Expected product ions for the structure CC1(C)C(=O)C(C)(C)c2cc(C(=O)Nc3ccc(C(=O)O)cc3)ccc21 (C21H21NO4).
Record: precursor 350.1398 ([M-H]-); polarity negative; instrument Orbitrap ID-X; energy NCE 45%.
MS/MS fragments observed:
# MZ|intensity|ion
162.0192|0.17|C8H4NO3-
185.0969|0.07|C13H13O-
290.1173|0.09|C19H16NO2-
291.1251|0.31|C19H17NO2-
306.1487|0.25|C20H20NO2-
334.1067|0.11|C20H16NO4-
335.1148|1.00|C20H17NO4-
350.1380|0.48|C21H20NO4-
